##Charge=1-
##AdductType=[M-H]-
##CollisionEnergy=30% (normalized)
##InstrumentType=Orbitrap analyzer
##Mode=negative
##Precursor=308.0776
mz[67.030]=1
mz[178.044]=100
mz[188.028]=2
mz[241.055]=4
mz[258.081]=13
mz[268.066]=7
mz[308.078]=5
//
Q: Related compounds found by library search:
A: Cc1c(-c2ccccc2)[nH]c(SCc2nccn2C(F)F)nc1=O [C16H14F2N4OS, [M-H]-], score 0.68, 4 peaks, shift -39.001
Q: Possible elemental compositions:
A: C10H12ClN9O (-1.5 ppm), C10H19F4NOS2 (+1.5 ppm), C13H13F2N5S (-3.5 ppm), C11H16FNO8 (-3.6 ppm), C9H15F4NO6 (+4.3 ppm); 23 CHNOPSFCl formulas within 5 ppm
Q: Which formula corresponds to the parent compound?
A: C13H13F2N5S
Q: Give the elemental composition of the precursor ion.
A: C13H12F2N5S-
Q: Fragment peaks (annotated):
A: 268.066 C13H10N5S-; 258.081 C12H12N5S-; 178.044 C8H8N3S-
Q: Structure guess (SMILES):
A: Cc1sc2ncnc(NCc3nccn3C(F)F)c2c1C
